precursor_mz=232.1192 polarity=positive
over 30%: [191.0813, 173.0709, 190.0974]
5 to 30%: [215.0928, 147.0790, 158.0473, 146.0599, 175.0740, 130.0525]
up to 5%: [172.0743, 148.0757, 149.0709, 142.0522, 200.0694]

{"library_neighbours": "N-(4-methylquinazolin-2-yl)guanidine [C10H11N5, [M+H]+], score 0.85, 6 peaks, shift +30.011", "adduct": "[M+H]+", "formula": "C11H13N5O", "fragments": "215.0928 C11H11N4O+; 173.0709 C10H9N2O+; 158.0473 C9H6N2O+", "groups": "methoxy; guanidine; benzene ring; pyrimidine", "name": "MPO-IN-28", "smiles": "COc1ccc2c(C)nc(N=C(N)N)nc2c1", "instrument": "Orbitrap ID-X", "collision_energy": "NCE 60"}
